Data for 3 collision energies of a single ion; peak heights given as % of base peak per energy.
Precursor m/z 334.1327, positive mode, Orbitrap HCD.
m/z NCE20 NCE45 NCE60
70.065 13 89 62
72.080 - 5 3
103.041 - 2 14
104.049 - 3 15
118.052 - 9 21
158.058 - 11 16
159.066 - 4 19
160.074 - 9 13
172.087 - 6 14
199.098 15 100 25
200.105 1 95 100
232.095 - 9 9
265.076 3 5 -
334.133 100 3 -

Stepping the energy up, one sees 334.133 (C15H20N5O2S+) lose its lead to 200.105 (C11H12N4+).
Adduct	[M+H]+
Fragments	200.105 C11H12N4+, 199.098 C11H11N4+, 160.074 C8H8N4+, 159.066 C8H7N4+, 158.058 C8H6N4+, 70.065 C4H8N+
Formula	C15H19N5O2S
Smiles	C=CCNc1n[nH]c(-c2cccc(S(=O)(=O)N3CCCC3)c2)n1
